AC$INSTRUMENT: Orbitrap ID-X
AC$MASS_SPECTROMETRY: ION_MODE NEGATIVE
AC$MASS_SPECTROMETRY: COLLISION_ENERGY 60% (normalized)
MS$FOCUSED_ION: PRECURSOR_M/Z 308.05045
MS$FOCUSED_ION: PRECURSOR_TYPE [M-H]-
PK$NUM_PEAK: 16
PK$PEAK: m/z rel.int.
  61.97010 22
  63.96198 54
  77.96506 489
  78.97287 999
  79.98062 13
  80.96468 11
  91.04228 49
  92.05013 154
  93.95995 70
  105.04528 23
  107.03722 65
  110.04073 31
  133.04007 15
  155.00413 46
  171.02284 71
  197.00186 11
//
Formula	C13H12FN3O3S
Smiles	NS(=O)(=O)c1ccc(NC(=O)Nc2ccc(F)cc2)cc1
